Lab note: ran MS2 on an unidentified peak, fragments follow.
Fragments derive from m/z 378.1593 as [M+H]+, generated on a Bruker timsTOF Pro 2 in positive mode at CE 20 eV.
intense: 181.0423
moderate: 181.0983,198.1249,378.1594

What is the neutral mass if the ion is [M+H]+? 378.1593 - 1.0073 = 377.1520 Da.
Elemental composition C19H24ClN3O3 (+3.7 ppm, RDBE 9), picked from 94 formulas within 10 ppm.
Peak-by-peak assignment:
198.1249 C9H16N3O2+, loss of C10H9ClO
181.0423 C10H10ClO+, loss of C9H15N3O2
Answer: C19H24ClN3O3, c12cc(Cl)ccc1C(NC(=O)CCCc1nc(CCC)no1)CCCO2
